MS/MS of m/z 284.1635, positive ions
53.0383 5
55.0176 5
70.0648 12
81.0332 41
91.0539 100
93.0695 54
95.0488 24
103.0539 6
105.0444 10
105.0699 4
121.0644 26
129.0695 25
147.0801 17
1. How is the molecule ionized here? [M+H-H2O]+
2. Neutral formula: C18H23NO3
3. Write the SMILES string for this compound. CC(O)(CNC(=O)CCCc1ccccc1)Cc1ccco1
4. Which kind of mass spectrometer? Orbitrap ID-X
5. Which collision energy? NCE 60%
